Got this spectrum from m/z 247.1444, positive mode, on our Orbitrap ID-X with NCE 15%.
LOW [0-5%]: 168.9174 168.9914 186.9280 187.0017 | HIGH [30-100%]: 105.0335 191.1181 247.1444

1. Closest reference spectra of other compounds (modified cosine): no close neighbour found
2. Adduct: [M+H]+
3. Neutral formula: C14H18N2O2
4. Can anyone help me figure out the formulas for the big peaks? 191.1181 C11H15N2O+, 105.0335 C7H5O+
5. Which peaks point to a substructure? 105.0335 = benzoyl
6. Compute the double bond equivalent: 7
7. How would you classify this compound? Benzoic acids and derivatives
8. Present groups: amide; benzene ring; piperazine
9. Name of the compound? Sunifiram
10. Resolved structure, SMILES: CCC(=O)N1CCN(C(=O)c2ccccc2)CC1
